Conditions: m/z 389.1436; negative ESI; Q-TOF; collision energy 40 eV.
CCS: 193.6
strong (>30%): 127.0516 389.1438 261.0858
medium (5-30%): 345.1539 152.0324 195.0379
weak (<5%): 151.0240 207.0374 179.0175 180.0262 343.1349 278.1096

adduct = [M-H]-
formula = C19H20F2N4O3
smiles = O=C(c1cc2c(F)c(F)ccc2[nH]1)N1CCC(N2C(=O)OC3CNCC32)CC1
